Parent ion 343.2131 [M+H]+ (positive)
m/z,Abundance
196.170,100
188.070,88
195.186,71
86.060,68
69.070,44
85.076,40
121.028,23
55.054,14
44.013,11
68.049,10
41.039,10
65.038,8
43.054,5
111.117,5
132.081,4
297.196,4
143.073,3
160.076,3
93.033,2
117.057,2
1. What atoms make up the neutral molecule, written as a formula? C19H26N4O2
2. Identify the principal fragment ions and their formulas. 196.170 C12H22NO+, 86.060 C4H8NO+, 69.070 C5H9+
3. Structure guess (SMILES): CC1CCCC(NC(=O)CCCn2nnc3ccccc3c2=O)C1C
4. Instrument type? Orbitrap ID-X, MSn scans merged into one pseudo-MS2
5. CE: stepped or merged NCE 15/20/40/60
